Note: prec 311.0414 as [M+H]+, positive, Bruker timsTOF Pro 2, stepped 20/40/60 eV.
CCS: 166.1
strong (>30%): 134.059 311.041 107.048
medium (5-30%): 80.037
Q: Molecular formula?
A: C12H8F2N4O2S
Q: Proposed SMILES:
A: O=S(=O)(Nc1ccc2nncn2c1)c1ccc(F)cc1F
